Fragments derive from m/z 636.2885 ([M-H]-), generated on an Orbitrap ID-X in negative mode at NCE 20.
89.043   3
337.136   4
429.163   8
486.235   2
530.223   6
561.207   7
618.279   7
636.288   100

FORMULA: C38H43N3O4S
PRECURSOR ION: C38H42N3O4S-
FRAGMENTS: 618.279 C38H40N3O3S-; 429.163 C26H25N2O2S-; 89.043 C4H9S-
CLASS: Organoheterocyclic compounds > Pyridines and derivatives > Phenylpyridines
SMILES: CCOc1ccc(-c2ccc(Cn3c(CC(C)(C)C(=O)O)c(SC(C)(C)C)c4cc(OCc5ccc(C)cn5)ccc43)cc2)cn1
NAME: Fiboflapon
